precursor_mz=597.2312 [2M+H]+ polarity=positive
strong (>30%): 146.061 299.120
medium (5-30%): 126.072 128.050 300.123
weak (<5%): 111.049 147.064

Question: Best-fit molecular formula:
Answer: C17H15FN2O2
Question: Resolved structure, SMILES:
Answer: CN(C(=O)C1CC(=O)Nc2ccccc21)c1ccccc1F
Question: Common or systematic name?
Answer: N-(2-fluorophenyl)-N-methyl-2-oxo-1,2,3,4-tetrahydroquinoline-4-carboxamide
Question: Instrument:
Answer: Bruker timsTOF Pro 2
Question: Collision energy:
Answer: 20/40/60 eV combined
Question: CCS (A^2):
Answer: 231.3
